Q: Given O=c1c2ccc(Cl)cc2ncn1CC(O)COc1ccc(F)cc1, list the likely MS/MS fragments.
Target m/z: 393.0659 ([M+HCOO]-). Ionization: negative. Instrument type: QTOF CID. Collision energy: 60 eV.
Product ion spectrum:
+ <5%: 178.999,179.003
++ 5-30%: 95.031,143.024
+++ >30%: 111.025
